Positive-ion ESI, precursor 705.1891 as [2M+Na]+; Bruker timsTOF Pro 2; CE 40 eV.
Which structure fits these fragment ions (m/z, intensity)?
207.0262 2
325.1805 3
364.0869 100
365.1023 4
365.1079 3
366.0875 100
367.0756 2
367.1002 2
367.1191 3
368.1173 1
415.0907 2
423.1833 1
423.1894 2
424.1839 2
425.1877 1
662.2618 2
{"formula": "C16H24BrNO2", "fragments": "364.0869 C16H24BrNNaO2+"}
